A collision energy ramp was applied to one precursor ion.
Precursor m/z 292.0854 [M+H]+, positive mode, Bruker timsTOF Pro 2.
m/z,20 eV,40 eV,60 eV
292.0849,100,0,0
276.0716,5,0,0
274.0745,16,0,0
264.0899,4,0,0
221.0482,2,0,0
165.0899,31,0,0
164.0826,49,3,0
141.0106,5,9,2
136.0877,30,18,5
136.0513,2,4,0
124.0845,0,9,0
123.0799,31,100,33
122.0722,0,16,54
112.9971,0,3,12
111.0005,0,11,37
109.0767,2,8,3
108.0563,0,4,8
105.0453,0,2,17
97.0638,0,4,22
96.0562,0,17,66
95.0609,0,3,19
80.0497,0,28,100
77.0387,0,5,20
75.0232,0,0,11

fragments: 274.0745 C14H13ClN3O+, 164.0826 C8H10N3O+, 136.0877 C7H10N3+, 122.0722 C6H8N3+, 111.0005 C6H4Cl+, 105.0453 C6H5N2+, 96.0562 C4H6N3+, 95.0609 C5H7N2+
formula: C14H14ClN3O2
smiles: O=C(COc1ccc(Cl)cc1)Nc1cc(C2CC2)n[nH]1
